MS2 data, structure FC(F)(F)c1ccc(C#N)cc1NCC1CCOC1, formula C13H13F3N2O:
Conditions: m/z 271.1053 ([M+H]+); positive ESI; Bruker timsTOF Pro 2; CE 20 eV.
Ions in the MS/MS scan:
strong (>30%): 253.0953 [C13H12F3N2+] 233.0888 [C13H11F2N2+] 199.0482 [C9H6F3N2+] 251.0986 [C13H13F2N2O+] 211.0486 [C10H6F3N2+]
medium (5-30%): 181.0576 [C9H7F2N2+] 271.1053 [C13H14F3N2O+]
